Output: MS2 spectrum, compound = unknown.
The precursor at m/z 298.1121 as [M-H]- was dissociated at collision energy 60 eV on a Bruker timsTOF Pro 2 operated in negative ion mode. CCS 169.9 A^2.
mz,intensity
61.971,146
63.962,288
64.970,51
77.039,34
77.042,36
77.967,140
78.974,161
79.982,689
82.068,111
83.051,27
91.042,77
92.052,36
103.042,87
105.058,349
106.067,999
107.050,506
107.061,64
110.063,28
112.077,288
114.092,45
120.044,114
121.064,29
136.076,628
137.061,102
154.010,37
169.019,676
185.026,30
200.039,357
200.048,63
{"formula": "C14H21NO4S", "smiles": "COCc1cccc(S(=O)(=O)NC2CCC(CO)C2)c1"}
